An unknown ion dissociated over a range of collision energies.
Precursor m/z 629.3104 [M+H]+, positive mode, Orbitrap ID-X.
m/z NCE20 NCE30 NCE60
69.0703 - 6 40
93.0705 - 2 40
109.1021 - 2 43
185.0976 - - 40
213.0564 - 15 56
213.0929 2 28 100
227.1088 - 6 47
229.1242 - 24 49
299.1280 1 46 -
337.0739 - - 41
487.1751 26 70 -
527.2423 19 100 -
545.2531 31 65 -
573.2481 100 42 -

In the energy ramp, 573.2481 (C34H37O8+) starts as the base peak and 213.0929 (C14H13O2+) ends as it.
{"fragments": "573.2481 C34H37O8+; 545.2531 C33H37O7+; 527.2423 C33H35O6+; 487.1751 C29H27O7+; 299.1280 C18H19O4+; 229.1242 C15H17O2+; 227.1088 C15H15O2+; 213.0929 C14H13O2+", "formula": "C38H44O8", "smiles": "C=C(C)C1CCC2(C)CC1c1c(O)c3c(c(CC=C(C)C)c1O2)OC12C(=CC4CC1C(C)(C)OC2(CC=C(C)C(=O)O)C4=O)C3=O", "name": "Gambogellic Acid", "main_family": "Clusiaceae"}
